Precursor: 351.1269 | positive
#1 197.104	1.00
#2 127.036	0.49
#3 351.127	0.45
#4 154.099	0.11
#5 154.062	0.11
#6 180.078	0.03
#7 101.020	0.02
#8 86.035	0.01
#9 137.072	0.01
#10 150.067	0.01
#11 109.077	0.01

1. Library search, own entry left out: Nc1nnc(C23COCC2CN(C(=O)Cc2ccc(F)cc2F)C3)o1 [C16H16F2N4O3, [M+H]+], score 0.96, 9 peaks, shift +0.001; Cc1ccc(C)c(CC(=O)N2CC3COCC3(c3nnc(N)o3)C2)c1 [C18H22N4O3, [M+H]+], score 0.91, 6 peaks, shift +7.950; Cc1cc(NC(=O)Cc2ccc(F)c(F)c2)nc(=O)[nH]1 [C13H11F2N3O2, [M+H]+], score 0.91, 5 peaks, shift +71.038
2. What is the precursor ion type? [M+H]+
3. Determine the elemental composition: C16H16F2N4O3
4. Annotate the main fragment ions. 127.036 C7H5F2+
5. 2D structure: Nc1nnc(C23COCC2CN(C(=O)Cc2c(F)cccc2F)C3)o1
6. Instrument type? Bruker timsTOF Pro 2
7. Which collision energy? stepped 20/40/60 eV
8. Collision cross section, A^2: 173.8
